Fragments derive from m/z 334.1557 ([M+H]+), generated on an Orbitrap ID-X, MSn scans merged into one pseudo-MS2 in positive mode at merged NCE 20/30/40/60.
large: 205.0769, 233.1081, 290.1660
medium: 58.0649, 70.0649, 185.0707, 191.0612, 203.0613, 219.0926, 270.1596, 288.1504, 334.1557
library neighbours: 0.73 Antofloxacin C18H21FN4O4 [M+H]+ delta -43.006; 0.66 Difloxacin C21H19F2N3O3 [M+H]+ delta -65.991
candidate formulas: C17H20FN3O3 (-1.3 ppm), C18H24NO3P (-2.9 ppm), C17H23ClF3N (+3.9 ppm); 25 CHNOPSFCl formulas within 5 ppm
formula: C17H20FN3O3
neutral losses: CO2 (carbon dioxide) to 290.1660
class: Quinolines and derivatives / Quinoline carboxylic acids
groups: carboxylic acid, tertiary amine, aniline nitrogen, benzene ring, pyridine, piperazine, aryl fluoride
name: Pefloxacin
smiles: CCn1cc(C(=O)O)c(=O)c2cc(F)c(N3CCN(C)CC3)cc21
